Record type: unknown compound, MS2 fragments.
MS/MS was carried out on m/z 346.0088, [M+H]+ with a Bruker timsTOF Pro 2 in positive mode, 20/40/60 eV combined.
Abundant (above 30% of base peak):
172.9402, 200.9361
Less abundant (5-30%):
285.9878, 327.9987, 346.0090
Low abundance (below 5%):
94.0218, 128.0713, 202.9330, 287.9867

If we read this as [M+H]+, the neutral should be 346.0088 - 1.0073 = 345.0015 Da.
Allowing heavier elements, C13H13BrFNO4 fits at +0.9 ppm (RDBE 7).
Annotated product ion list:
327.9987 C13H12BrFNO3+, loss of water (H2O)
285.9878 C11H10BrFNO2+, loss of acetic acid (C2H4O2)
200.9361 C7H3BrFO+, loss of C6H11NO3
172.9402 C6H3BrF+, loss of C7H11NO4
94.0218 C6H3F+, loss of C7H11BrNO4
It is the C13H13BrFNO4 compound drawn as O=C(O)CC1CN(C(=O)c2cc(F)ccc2Br)CCO1.
